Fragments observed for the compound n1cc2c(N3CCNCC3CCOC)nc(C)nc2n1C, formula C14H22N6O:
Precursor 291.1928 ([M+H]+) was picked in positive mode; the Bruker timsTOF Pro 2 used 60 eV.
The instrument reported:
190.1094 23
188.0943 17
176.0945 6
164.0937 5
163.0983 4
149.0827 5
147.0677 100
134.0591 6
132.0572 3
132.0441 5
123.0676 7
122.0724 9
120.0561 11
119.0356 4
118.0393 4
107.0483 3
106.0407 7
105.0460 4
94.0408 3
93.0451 5
